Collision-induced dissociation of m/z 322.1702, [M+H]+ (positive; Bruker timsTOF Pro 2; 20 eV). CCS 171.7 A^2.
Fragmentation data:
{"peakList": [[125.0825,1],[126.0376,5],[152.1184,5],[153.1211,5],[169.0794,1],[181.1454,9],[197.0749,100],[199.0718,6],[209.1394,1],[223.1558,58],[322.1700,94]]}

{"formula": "C15H23N5OS", "smiles": "Cc1csc(C2CN(Cc3ncnn3CC(C)C)CCO2)n1", "name": "2-(4-methyl-1,3-thiazol-2-yl)-4-{[1-(2-methylpropyl)-1H-1,2,4-triazol-5-yl]methyl}morpholine"}
